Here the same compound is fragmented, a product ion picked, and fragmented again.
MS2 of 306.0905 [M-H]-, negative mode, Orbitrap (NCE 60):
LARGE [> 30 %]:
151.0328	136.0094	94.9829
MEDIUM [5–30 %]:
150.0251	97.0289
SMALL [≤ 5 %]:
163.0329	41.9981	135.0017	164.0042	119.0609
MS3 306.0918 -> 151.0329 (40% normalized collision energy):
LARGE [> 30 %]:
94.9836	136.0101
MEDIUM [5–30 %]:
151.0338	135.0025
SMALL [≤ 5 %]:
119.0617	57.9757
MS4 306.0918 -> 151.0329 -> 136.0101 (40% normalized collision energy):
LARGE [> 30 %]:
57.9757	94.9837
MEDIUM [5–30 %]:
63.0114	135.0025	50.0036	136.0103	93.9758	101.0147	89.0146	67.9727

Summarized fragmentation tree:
C14H16N3O3S- -(C7H9NO3)-> C7H7N2S- -(CH3)-> C6H4N2S-
{"formula": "C14H17N3O3S", "smiles": "Cc1nn(C)c2sc(C(=O)N3CCC(CC(=O)O)C3)cc12"}
